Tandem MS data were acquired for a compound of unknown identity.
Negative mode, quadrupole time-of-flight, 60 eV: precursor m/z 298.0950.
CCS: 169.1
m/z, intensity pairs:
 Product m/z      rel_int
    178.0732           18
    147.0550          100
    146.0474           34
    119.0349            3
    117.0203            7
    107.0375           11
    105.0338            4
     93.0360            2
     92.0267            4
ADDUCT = [M-H]-
FORMULA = C14H13N5O3
GROUPS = phenol; methoxy; aniline nitrogen; benzene ring; pyrimidine
SMILES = COCc1ncc(-c2noc(-c3ccccc3O)n2)c(N)n1
